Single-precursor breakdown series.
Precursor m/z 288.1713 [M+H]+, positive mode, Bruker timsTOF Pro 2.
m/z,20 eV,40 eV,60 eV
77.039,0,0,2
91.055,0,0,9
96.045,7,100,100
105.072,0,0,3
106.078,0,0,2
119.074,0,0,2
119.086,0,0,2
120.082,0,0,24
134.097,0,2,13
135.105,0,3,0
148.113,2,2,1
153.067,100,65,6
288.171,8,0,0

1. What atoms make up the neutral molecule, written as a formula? C16H21N3O2
2. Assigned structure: Cc1ccc(N(C)Cc2cn(C)c(=O)n(C)c2=O)c(C)c1
